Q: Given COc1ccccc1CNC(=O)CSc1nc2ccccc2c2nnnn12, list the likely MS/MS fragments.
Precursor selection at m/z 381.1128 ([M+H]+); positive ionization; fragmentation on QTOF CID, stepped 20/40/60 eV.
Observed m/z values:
high (30-100%): 91.054 [C7H7+] / 121.065 [C8H9O+]
mid (5-30%): 93.070 [C7H9+] / 150.025 / 161.018 / 188.028 / 216.023
low (0-5%): 65.039 [C5H5+] / 134.006 / 144.056 / 190.044
